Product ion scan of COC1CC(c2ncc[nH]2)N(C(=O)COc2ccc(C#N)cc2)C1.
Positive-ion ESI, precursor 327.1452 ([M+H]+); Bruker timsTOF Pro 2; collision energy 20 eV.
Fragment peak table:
{"mz": [95.061,100.075,119.061,233.093,259.108,295.119,327.146],
 "relInt": [14.6,2.2,92.4,13.7,2.7,7.1,100.0]}
Ion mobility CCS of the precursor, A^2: 176.2
